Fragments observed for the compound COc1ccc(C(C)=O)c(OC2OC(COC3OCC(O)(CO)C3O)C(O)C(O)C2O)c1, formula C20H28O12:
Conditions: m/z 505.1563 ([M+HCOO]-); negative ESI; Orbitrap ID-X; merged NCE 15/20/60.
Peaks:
> 30 %: 165.055 [C9H9O3-], 293.087 [C11H17O9-]. 5–30 %: 59.013 [C2H3O2-], 150.031 [C8H6O3-], 459.152. ≤ 5 %: 71.013 [C3H3O2-], 89.024 [C3H5O3-], 233.066 [C9H13O7-].
